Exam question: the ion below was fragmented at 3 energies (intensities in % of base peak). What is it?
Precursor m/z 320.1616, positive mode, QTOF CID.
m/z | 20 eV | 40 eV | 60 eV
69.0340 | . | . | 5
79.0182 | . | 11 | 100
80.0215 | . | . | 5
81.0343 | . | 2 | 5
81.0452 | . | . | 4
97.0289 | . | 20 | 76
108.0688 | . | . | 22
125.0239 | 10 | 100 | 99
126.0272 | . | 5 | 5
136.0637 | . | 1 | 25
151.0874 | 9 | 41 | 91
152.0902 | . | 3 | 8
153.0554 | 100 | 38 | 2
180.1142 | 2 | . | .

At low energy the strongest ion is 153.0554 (C8H9O3+), but at high energy 79.0182 (C5H3O+) outgrows it.
Which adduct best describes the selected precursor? [M+H]+. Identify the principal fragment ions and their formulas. 153.0554 C8H9O3+; 151.0874 C8H11N2O+; 136.0637 C7H8N2O+; 125.0239 C6H5O3+; 108.0688 C6H8N2+; 97.0289 C5H5O2+; 79.0182 C5H3O+. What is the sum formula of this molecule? C16H21N3O4. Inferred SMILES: CCOC(=O)c1ccc(CNC(=O)c2cc(C(C)C)n(C)n2)o1. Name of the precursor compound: ethyl 5-({[1-methyl-5-(propan-2-yl)-1H-pyrazol-3-yl]formamido}methyl)furan-2-carboxylate.
